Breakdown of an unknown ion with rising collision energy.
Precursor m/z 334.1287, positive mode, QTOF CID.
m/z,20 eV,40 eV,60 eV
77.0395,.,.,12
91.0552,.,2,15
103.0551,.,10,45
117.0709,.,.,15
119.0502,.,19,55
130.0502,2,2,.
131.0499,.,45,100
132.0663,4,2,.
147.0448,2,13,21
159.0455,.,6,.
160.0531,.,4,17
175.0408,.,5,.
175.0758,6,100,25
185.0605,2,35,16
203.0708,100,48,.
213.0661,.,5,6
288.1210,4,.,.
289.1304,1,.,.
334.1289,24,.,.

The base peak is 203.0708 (C12H11O3+) when the collision energy is low and 131.0499 (C9H7O+) when it is high.
Q: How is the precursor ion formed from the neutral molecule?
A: [M+H]+
Q: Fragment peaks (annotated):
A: 203.0708 C12H11O3+, 185.0605 C12H9O2+, 175.0758 C11H11O2+, 160.0531 C10H8O2+, 147.0448 C9H7O2+, 131.0499 C9H7O+, 119.0502 C8H7O+, 117.0709 C9H9+
Q: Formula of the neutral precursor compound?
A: C17H19NO6
Q: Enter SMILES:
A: O=C(O)C1CN(C(=O)C2CC2c2ccc3c(c2)OCCO3)CCO1
